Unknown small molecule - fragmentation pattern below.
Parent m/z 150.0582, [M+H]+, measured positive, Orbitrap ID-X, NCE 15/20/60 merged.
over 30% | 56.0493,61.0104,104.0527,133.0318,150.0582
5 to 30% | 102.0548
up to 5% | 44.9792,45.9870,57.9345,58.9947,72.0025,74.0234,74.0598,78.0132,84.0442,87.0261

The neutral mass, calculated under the [M+H]+ assumption, is 150.0582 - 1.0073 = 149.0509 Da.
5 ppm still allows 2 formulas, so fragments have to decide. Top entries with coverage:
C5H11NO2S -0.8 ppm, 100%
C3H5F2N5 -2.5 ppm, 36%
The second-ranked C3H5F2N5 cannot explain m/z 104.0527, whereas C5H11NO2S assigns it as C4H10NS+.
Record: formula C5H11NO2S; mass accuracy -0.8 ppm; RDBE 1; chosen by fragment support.
Fragment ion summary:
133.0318 C5H9O2S+, loss of ammonia (H3N)
104.0527 C4H10NS+, loss of formic acid (or H2O + CO) (CH2O2)
102.0548 C4H8NO2+, loss of methanethiol (CH4S)
61.0104 C2H5S+, loss of C3H7NO2
56.0493 C3H6N+, loss of C2H6O2S
Fragment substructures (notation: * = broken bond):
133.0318 *C(CCSC)C(=O)O
104.0527 *C(N)CCSC
102.0548 *CCC(N)C(=O)O
56.0493 *CCC(*)N
Compound: methionine. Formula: C5H11NO2S. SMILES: CSCCC(N)C(=O)O.
Positional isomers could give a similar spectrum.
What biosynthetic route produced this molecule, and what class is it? Amino acids and Peptides > Small peptides
Which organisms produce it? Caenorhabditis elegans, Homo sapiens, Escherichia coli and 19 more
